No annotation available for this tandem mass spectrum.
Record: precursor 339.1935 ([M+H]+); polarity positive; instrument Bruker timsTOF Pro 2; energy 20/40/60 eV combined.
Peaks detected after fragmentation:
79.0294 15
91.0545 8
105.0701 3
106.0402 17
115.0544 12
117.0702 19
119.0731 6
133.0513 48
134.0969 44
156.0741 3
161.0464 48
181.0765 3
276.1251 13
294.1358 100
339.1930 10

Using [M+H]+, the arithmetic 339.1935 - 1.0073 gives 338.1862 Da for M.
Got 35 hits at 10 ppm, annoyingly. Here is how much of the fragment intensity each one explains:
C15H23FN6O2 -1.3 ppm, 95%
C18H22N6O +2.1 ppm, 95%
C16H27N4O2P -2.8 ppm, 65%
C15H26N6OS -7.9 ppm, 65%
Equal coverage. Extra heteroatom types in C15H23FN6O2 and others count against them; C18H22N6O stands (+2.1 ppm, RDBE 11).
Main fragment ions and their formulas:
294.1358 C16H16N5O+, loss of dimethylamine or ethylamine (C2H7N)
276.1251 C16H14N5+, loss of C2H9NO
161.0464 C7H5N4O+, loss of C11H18N2
134.0969 C9H12N+, loss of C9H11N5O
133.0513 C6H5N4+, loss of C12H18N2O
117.0702 C9H9+, loss of C9H14N6O
115.0544 C9H7+, loss of C9H16N6O
Putative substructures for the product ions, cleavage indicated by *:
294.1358 *C(CNC(=O)Cc1nc2ncccn2n1)c1ccc(C)cc1
161.0464 *C(=O)Cc1nc2ncccn2n1
133.0513 *Cc1nc2ncccn2n1
117.0702 *CC(*)c1ccc(C)cc1
Which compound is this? N-[2-(dimethylamino)-2-(4-methylphenyl)ethyl]-2-{[1,2,4]triazolo[1,5-a]pyrimidin-2-yl}acetamide, C18H22N6O, SMILES Cc1ccc(C(CNC(=O)Cc2nc3ncccn3n2)N(C)C)cc1.
